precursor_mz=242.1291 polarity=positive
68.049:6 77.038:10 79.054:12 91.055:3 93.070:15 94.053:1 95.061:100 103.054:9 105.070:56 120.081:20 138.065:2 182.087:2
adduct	[M+H]+
candidate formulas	C14H15N3O (+1.3 ppm), C13H20ClNO (-6.3 ppm), C8H17F2N3O3 (-8.2 ppm); 9 CHNOPSFCl formulas within 10 ppm
formula	C14H15N3O
groups	amide, benzene ring
smiles	Cc1cccc(CNC(=O)c2cnc(C)cn2)c1
instrument	Bruker timsTOF Pro 2
collision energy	40 eV
ccs	167.9
